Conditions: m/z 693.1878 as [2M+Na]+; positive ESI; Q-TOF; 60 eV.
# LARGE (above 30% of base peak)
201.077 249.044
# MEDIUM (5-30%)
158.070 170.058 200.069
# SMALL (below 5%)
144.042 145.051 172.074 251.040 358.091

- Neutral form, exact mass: 335.0991
- Proposed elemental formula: C17H18FNO3S
- What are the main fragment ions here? 200.069 C10H11NNaO2+
- Structure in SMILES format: COc1ccccc1NC(=O)C(C)S(=O)Cc1cccc(F)c1
